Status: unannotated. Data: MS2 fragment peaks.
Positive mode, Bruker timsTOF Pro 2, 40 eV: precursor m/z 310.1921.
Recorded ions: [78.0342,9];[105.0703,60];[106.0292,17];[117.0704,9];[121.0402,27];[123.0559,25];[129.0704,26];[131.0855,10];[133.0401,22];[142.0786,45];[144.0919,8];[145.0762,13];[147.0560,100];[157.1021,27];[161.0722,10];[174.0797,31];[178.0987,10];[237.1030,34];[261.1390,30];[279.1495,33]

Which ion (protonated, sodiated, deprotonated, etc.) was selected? [M+H]+. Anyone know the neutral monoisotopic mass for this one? 309.1841. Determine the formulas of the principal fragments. 279.1495 C18H19N2O+; 237.1030 C15H13N2O+; 147.0560 C8H7N2O+; 142.0786 C11H10+; 105.0703 C8H9+. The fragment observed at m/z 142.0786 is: C11H10+. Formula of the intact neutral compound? C19H23N3O. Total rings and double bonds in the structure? 10. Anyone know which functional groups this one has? amide, aniline nitrogen, benzene ring, pyridine, pyrrolidine. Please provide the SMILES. n1cccc(C(=O)NC)c1N1CC(c2ccccc2C)CC1C.
